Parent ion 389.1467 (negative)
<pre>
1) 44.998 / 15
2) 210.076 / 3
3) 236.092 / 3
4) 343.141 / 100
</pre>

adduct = [M+HCOO]-
formula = C17H20N4O4
fragments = 343.141 C17H19N4O4-; 210.076 C10H12NO4-
smiles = c1nccnc1N1CC(NC(=O)c2cc(OC)c(OC)c(OC)c2)C1
instrument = Orbitrap ID-X
collision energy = 20% (normalized)
